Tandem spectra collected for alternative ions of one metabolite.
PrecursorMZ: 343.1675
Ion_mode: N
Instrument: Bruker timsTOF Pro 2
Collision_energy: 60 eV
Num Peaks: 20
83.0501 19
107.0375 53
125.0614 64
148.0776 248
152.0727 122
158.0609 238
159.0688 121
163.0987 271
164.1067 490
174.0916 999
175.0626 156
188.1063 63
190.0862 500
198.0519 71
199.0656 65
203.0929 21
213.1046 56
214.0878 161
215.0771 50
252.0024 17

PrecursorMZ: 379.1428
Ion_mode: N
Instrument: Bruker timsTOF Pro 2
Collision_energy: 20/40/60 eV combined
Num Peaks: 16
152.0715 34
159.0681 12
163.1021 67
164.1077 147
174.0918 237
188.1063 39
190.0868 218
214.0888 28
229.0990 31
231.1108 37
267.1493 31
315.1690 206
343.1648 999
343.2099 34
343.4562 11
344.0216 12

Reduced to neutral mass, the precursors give 344.1748 from 343.1675 as [M-H]-; 344.1734 from 379.1428 as [M+Cl]-.
What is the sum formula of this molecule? C19H24N2O4. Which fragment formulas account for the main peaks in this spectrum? from the [M+Cl]- precursor, 343.1648 C19H23N2O4-, 315.1690 C18H23N2O3-, 190.0868 C11H12NO2-, 174.0918 C11H12NO-, 164.1077 C10H14NO-. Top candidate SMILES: CC(C)(C)c1cccc(NC(=O)c2coc(C3CCOCC3)n2)c1O.
